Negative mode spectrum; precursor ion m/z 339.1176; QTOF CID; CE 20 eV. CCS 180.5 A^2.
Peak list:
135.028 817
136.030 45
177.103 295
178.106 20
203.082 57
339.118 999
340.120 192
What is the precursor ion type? [M-H]-. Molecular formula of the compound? C19H20N2O2S. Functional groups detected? amide; thioether; benzene ring. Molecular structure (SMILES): C1(C(=O)NCCNC(=O)c2cccc(C)c2)CSc2ccccc21.
